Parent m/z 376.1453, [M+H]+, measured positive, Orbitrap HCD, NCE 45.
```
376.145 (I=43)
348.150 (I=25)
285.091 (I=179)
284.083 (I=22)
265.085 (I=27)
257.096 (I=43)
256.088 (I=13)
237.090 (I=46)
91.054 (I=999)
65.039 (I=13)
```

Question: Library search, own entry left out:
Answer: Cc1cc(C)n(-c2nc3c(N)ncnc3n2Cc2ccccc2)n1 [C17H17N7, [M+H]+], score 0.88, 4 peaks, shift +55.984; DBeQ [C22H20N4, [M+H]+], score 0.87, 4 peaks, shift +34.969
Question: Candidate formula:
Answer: C22H18FN3O2
Question: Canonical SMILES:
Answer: c1(COc2ccc3c(Nc4cc(O)c(C)cc4F)ncnc3c2)ccccc1
